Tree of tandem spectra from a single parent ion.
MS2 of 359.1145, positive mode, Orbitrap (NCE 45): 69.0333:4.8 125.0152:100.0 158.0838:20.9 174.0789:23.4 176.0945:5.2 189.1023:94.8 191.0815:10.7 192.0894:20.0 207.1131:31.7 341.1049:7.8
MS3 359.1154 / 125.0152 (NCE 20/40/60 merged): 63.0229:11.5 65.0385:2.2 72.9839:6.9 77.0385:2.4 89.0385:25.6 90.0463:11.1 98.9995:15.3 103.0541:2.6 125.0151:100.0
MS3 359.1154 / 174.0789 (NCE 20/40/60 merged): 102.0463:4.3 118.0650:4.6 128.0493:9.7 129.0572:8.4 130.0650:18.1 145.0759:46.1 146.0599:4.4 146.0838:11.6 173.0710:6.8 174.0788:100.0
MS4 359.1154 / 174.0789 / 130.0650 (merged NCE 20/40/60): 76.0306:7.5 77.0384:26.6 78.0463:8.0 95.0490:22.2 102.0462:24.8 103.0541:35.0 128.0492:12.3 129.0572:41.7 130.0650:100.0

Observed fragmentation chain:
C19H20ClN2O3+, minus C12H14N2O3 gives C7H6Cl+
C19H20ClN2O3+, minus C9H10ClO2 gives C10H10N2O+, minus CH2NO gives C9H8N+
ADDUCT	[M+H]+
FORMULA	C19H19ClN2O3
SMILES	c1(CC(=O)Nc2ccc(OC)c(N3CCCC3=O)c2)ccc(Cl)cc1
NAME	2-(4-chlorophenyl)-N-[4-methoxy-3-(2-oxopyrrolidin-1-yl)phenyl]acetamide
